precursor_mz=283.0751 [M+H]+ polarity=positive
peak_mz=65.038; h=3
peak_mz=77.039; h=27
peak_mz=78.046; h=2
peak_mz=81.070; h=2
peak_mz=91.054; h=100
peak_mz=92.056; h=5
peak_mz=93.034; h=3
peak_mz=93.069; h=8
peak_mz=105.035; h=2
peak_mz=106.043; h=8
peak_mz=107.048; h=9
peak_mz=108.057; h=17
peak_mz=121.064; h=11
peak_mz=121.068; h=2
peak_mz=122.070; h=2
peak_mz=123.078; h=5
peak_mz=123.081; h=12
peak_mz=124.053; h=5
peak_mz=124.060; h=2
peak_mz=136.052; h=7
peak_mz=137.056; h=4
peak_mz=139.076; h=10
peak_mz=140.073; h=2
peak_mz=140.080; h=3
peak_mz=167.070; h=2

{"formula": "C12H14N2O4S", "fragments": "139.076 C8H11O2+, 123.081 C8H11O+, 121.064 C8H9O+, 108.057 C7H8O+, 107.048 C7H7O+, 106.043 C7H6O+, 91.054 C7H7+, 77.039 C6H5+", "name": "1-(2,5-dimethoxy-4-methylbenzenesulfonyl)-1H-pyrazole", "smiles": "COc1cc(S(=O)(=O)n2cccn2)c(OC)cc1C", "instrument": "Bruker timsTOF Pro 2", "collision_energy": "40 eV", "ccs": "157.8"}
